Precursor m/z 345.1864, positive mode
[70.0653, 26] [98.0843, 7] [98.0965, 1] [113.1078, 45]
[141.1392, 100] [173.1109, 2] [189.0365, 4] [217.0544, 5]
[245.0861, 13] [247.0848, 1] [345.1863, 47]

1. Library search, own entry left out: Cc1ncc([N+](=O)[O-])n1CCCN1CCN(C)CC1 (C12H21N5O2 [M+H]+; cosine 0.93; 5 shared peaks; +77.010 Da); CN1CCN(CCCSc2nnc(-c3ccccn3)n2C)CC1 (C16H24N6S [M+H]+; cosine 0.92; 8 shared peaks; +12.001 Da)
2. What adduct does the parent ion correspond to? [M+H]+
3. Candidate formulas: C21H25FO3 (+1.0 ppm), C17H24N6S (+2.3 ppm), C14H30F2N2OS2 (+6.9 ppm), C14H28N6S2 (-7.4 ppm), C11H29ClN6O2S (+8.7 ppm); 47 CHNOPSFCl formulas within 10 ppm
4. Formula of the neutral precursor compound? C17H24N6S
5. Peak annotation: 141.1392 C8H17N2+, 113.1078 C6H13N2+, 70.0653 C4H8N+
6. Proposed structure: CN1CCN(CCCSc2nnc3n(C)c4ccccc4n23)CC1
7. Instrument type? Bruker timsTOF Pro 2
8. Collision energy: stepped 20/40/60 eV
9. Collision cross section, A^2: 180.2
